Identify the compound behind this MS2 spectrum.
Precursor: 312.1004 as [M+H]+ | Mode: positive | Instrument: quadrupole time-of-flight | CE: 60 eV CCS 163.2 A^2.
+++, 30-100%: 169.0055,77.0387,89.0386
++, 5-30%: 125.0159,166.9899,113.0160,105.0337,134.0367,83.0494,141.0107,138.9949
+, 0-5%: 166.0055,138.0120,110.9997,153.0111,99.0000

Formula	C15H18ClNO4
Smiles	O=C(O)c1cccc(Cl)c1CN1CCOCC12CCOC2
